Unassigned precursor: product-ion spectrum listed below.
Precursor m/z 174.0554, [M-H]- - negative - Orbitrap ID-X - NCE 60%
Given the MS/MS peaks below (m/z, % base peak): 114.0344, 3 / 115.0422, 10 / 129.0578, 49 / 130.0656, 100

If [M-H]- is correct, the neutral compound is 174.0554 + 1.0073 = 175.0627 Da.
Q: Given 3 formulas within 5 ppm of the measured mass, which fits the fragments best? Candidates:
C5H10ClN5 +1.2 ppm, 0%
C5H9F4NO +3.7 ppm, 0%
C10H9NO2 -3.7 ppm, 100%
The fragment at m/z 130.0656 argues against C5H10ClN5, since only C10H9NO2 gives a fit, namely C9H8N-.
C10H9NO2 was retained as the molecular formula: -3.7 ppm, RDBE 7, best fragment agreement.
Top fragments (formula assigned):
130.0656 C9H8N-, loss of carbon dioxide (CO2)
129.0578 C9H7N-, loss of CHO2
115.0422 C8H5N-, loss of C2H3O2
Which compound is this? 4-Methyl-1H-indole-2-carboxylic acid, C10H9NO2, SMILES Cc1cccc2[nH]c(C(=O)O)cc12.
